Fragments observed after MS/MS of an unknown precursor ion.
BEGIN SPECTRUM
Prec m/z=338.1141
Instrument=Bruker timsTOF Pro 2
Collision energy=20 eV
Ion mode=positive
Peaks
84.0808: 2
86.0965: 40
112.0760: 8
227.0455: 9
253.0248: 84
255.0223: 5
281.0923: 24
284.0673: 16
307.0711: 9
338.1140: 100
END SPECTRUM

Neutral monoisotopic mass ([M+H]+): 338.1141 - 1.0073 = 337.1068 Da
Tolerance 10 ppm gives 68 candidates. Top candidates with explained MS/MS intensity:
C11H15N9O2S -0.4 ppm, 97%
C12H21Cl2N5O2 -1.2 ppm, 97%
C18H15N3O4 +1.7 ppm, 97%
C16H17F2N3OS +2.3 ppm, 97%
Product-ion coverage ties C16H17F2N3OS with C18H15N3O4; formula assigned as C16H17F2N3OS (+2.3 ppm, RDBE 9).
Annotated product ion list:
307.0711 C15H13F2N2OS+, loss of methylamine (CH5N)
284.0673 C12H12F2N3OS+, loss of C4H6
253.0248 C11H7F2N2OS+, loss of C5H11N
227.0455 C10H9F2N2S+, loss of C6H9NO
112.0760 C6H10NO+, loss of C10H8F2N2S
86.0965 C5H12N+, loss of C11H6F2N2OS
Bond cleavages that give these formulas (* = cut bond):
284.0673 *N(C)C(=O)Nc1ncc(Cc2c(F)cccc2F)s1
253.0248 *C(=O)Nc1ncc(Cc2c(F)cccc2F)s1
227.0455 *Nc1ncc(Cc2c(F)cccc2F)s1
112.0760 *C(=O)N(C)CC1CC1
Identified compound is 3-(cyclopropylmethyl)-1-{5-[(2,6-difluorophenyl)methyl]-1,3-thiazol-2-yl}-3-methylurea; C16H17F2N3OS; Fc1cccc(F)c1Cc1cnc(NC(=O)N(C)CC2CC2)s1
